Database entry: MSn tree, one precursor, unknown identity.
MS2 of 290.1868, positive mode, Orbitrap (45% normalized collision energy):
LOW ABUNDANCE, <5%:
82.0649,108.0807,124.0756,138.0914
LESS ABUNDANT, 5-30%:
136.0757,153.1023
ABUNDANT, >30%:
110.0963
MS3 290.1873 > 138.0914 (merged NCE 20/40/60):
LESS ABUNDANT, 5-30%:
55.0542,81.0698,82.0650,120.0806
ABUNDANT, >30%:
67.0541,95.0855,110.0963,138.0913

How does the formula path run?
C16H24N3O2+ -(C8H12N2O)-> C8H12NO+
Adduct	[M+H]+
Formula	C16H23N3O2
Smiles	COc1cc(CCNC(=O)C23CCCC2NCC3)ccn1
